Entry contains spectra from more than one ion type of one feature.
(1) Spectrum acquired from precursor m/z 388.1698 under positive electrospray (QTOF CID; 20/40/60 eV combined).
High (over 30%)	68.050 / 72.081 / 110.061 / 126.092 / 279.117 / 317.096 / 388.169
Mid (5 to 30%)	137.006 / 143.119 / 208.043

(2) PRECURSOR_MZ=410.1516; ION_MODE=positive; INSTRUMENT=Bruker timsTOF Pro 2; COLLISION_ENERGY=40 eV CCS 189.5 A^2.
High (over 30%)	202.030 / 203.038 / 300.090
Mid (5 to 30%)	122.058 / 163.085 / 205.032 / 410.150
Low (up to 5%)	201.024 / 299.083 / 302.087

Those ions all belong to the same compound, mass 387.1625 from 388.1698 as [M+H]+, 387.1624 from 410.1516 as [M+Na]+.
Question: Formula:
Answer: C20H25N3O3S
Question: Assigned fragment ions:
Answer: from the [M+Na]+ precursor, 205.032 C11H9O2S+; 203.038 C9H10NNaOS+; 202.030 C9H9NNaOS+; 163.085 C7H12N2NaO+; 122.058 C5H9NNaO+
Question: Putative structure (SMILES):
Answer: Cc1noc(C)c1CSc1ccccc1C(=O)NCCC(=O)N1CCCC1
